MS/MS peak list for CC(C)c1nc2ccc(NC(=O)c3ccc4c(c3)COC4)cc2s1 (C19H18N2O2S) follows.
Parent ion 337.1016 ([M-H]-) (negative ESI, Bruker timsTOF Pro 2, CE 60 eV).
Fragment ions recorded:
321.0715:100;319.0552:18;293.0756:29;292.0683:16;291.0592:4;203.0284:24;201.0132:43;176.0173:6;174.9980:24;119.0500:19
Collision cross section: 192.3
